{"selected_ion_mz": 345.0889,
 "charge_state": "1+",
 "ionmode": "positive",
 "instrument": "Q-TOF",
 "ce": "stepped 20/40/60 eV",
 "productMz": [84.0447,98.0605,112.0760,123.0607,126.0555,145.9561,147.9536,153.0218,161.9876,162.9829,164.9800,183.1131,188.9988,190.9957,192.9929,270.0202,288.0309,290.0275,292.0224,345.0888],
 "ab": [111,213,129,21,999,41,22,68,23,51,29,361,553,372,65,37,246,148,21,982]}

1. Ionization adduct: [M+H]+
2. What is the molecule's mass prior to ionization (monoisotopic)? 344.0807
3. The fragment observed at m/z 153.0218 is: C7H6ClN2+
4. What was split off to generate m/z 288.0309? C3H7N
5. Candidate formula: C14H18Cl2N4O2
6. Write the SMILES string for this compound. CCN1CC(C(=O)NCCNc2ncc(Cl)cc2Cl)CC1=O
